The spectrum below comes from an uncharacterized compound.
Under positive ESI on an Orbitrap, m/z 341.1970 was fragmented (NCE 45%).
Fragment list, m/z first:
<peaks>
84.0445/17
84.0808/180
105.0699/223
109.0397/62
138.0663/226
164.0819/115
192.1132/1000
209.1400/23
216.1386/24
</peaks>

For [M+H]+ the neutral molecule weighs 341.1970 - 1.0073 = 340.1897.
Of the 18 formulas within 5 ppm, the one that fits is C19H24N4O2 (-0.6 ppm, RDBE 10).
Main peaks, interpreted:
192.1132 C10H14N3O+, loss of C9H11NO
164.0819 C8H10N3O+, loss of C11H15NO
138.0663 C6H8N3O+, loss of C13H17NO
109.0397 C5H5N2O+, loss of C14H20N2O
105.0699 C8H9+, loss of C11H16N4O2
84.0808 C5H10N+, loss of C14H15N3O2; tetrahydropyridinium (piperidine type)
The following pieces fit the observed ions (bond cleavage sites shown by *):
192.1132 *C1CCCN(c2nc(C)cc(=O)[nH]2)C1
109.0397 *c1nc(C)cc(=O)[nH]1
105.0699 *Cc1ccc(C)cc1
84.0808 *C1CCCN(*)C1
The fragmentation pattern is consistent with Cc1ccc(CC(=O)NC2CCCN(c3nc(C)cc(=O)[nH]3)C2)cc1, formula C19H24N4O2.
